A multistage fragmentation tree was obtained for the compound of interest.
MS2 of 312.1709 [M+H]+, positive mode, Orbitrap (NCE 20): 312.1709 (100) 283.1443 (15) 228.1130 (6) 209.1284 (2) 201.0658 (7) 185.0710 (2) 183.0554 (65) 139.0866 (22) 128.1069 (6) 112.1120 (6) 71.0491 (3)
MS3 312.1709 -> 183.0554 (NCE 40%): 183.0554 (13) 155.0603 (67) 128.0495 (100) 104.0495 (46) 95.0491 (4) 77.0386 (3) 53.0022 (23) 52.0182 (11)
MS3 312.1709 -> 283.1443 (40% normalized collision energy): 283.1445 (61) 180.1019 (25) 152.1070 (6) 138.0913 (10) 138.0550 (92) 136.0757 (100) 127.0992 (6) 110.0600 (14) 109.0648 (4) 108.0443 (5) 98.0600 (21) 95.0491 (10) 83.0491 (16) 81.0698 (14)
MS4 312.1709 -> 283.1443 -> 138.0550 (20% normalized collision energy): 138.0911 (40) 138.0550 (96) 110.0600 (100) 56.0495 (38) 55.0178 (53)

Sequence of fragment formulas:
C18H22N3O2+ -(C7H15NO)-> C11H7N2O+
C18H22N3O2+ -(CH3N)-> C17H19N2O2+ -(C10H11N)-> C7H8NO2+
- Chemical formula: C18H21N3O2
- Write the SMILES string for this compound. CCN(CC1CCCO1)C(=O)c1cnc(-c2ccccc2)nc1
